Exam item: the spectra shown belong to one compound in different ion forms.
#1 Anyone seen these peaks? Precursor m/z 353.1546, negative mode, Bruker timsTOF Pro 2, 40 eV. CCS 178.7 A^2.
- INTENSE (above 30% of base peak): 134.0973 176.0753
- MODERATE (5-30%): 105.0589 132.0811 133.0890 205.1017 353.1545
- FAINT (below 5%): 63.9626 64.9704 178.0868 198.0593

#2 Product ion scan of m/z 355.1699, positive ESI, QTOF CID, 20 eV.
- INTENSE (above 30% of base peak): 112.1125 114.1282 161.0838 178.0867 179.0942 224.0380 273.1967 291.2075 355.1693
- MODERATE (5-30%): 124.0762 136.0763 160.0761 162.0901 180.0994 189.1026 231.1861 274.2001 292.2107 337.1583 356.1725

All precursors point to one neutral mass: 354.1619 from 353.1546 as [M-H]-; 354.1626 from 355.1699 as [M+H]+.
Q: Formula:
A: C17H26N2O4S
Q: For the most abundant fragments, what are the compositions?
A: from the [M+H]+ precursor, 224.0380 C10H10NO3S+, 179.0942 C10H13NO2+, 178.0867 C10H12NO2+, 161.0838 C10H11NO+, 112.1125 C7H14N+
Q: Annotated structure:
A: CCC1CCN(S(=O)(=O)N(C)c2cccc(CCC(=O)O)c2)CC1
